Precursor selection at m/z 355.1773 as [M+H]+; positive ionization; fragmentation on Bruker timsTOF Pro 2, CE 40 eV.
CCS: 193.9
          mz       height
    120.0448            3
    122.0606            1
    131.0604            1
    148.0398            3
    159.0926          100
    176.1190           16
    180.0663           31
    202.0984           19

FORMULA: C19H22N4O3
GROUPS: ester; amide; methoxy; benzene ring; imidazole
SMILES: C(CCc1nc2ccccc2[nH]1)NC(=O)c1[nH]c(C)c(C(=O)OC)c1C
